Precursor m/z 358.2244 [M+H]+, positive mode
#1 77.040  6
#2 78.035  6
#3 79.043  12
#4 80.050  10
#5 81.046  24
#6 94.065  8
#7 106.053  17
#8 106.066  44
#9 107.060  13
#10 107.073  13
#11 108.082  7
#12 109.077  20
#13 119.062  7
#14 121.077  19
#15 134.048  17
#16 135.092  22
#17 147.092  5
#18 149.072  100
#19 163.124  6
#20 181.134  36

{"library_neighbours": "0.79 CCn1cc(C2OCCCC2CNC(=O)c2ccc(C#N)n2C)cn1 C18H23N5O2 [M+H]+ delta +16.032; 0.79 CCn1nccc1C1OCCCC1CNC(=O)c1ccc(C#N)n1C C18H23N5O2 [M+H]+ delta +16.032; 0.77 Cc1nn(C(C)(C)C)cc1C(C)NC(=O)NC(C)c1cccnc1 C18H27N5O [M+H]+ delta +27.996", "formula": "C19H27N5O2", "fragments": "181.134 C10H17N2O+, 149.072 C8H9N2O+, 135.092 C8H11N2+, 106.066 C7H8N+, 81.046 C4H5N2+", "smiles": "CCn1nccc1C1OCCCC1CNC(=O)NC(C)c1cccnc1", "instrument": "Bruker timsTOF Pro 2", "collision_energy": "60 eV", "ccs": "180.2"}
